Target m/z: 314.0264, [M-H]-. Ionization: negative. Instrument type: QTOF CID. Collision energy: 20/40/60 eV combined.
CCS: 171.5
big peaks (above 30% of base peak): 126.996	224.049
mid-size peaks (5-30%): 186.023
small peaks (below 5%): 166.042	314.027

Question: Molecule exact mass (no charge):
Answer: 315.0332
Question: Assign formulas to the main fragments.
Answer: 224.049 C11H11ClNO2-, 186.023 C7H8NO3S-, 126.996 C6H4ClO-
Question: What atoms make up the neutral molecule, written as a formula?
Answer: C13H14ClNO4S
Question: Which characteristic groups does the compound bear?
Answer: carboxylic acid; amide; thioether; benzene ring; aryl chloride
Question: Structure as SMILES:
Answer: O=C(COc1ccccc1Cl)NC1(C(=O)O)CCSC1
